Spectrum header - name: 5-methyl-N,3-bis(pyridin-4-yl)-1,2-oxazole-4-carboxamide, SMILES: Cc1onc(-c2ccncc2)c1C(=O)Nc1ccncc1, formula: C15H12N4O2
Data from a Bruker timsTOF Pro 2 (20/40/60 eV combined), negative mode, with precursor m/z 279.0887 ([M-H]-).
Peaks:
* 78.036=6 C5H4N-
* 82.031=61 C4H4NO-
* 93.046=25 C5H5N2-
* 104.051=10
* 115.031=6 C7H3N2-
* 116.039=25 C7H4N2-
* 117.046=24 C7H5N2-
* 132.046=4
* 158.048=2 C9H6N2O-
* 159.056=91 C9H7N2O-
* 185.036=15 C10H5N2O2-
* 279.089=100 C15H11N4O2-
